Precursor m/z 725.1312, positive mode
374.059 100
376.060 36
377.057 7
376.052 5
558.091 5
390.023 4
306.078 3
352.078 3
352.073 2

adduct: [2M+Na]+
neutral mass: 351.0696
formula: C17H18ClNO3S
instrument: Bruker timsTOF Pro 2
collision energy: 40 eV
ccs: 242.1
